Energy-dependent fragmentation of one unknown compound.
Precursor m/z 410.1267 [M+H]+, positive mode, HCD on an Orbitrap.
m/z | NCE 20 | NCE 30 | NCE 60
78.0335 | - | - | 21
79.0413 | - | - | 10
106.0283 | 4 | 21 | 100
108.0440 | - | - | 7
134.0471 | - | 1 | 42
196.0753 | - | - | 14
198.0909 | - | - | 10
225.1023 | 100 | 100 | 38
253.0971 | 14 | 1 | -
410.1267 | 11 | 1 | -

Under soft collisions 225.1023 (C14H13N2O+) leads; under hard collisions 106.0283 (C6H4NO+) leads.
FRAGMENTS: 253.0971 C15H13N2O2+, 225.1023 C14H13N2O+, 106.0283 C6H4NO+, 78.0335 C5H4N+
FORMULA: C22H20ClN3O3
SMILES: COc1ccc(NC(=O)C(Cc2ccccc2)NC(=O)c2cccnc2)cc1Cl
